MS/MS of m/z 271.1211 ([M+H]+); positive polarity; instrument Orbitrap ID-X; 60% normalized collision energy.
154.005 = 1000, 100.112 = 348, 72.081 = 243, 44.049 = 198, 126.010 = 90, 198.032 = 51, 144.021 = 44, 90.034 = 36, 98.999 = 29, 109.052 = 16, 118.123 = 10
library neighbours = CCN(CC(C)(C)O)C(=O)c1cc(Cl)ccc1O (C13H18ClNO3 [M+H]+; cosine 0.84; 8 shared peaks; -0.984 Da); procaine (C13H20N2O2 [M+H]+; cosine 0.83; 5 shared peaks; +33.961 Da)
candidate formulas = C13H19ClN2O2 (+1.2 ppm), C6H19ClN8S (-1.4 ppm), C11H18N4O2S (-4.5 ppm); 12 CHNOPSFCl formulas within 5 ppm
formula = C13H19ClN2O2
fragments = 154.005 C7H5ClNO+; 126.010 C6H5ClN+; 100.112 C6H14N+; 72.081 C4H10N+; 44.049 C2H6N+
class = Benzenoids > Benzene and substituted derivatives > Benzoic acids and derivatives
smiles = CCN(CC)CCOC(=O)c1ccc(N)cc1Cl
name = Chloroprocaine
